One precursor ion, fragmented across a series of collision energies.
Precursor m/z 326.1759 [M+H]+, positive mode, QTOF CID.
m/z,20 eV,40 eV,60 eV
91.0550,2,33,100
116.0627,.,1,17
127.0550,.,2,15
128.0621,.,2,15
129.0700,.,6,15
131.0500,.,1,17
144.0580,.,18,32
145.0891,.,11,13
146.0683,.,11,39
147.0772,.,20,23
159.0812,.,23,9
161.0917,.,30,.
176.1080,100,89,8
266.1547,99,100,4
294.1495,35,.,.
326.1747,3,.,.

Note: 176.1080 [C11H14NO+] is the top peak at low CE, replaced by 91.0550 [C7H7+] once the energy is high.
Major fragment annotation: 294.1495 C19H20NO2+; 266.1547 C18H20NO+; 176.1080 C11H14NO+; 159.0812 C11H11O+; 145.0891 C10H11N+; 144.0580 C10H8O+; 131.0500 C9H7O+; 129.0700 C10H9+. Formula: C20H23NO3. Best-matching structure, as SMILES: COc1ccc2c(c1)CCN(C(=O)C(OC)c1ccccc1)CC2.
